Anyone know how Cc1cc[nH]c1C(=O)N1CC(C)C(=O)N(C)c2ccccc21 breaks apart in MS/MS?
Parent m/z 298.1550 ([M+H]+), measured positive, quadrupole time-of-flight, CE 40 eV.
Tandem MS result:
80.050	10	C5H6N+
108.045	100	C6H6NO+
120.068	3	C7H8N2+
133.076	3	C8H9N2+
135.092	13	C8H11N2+
161.071	3	C9H9N2O+
173.108	9	C11H13N2+
Collision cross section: 165.3
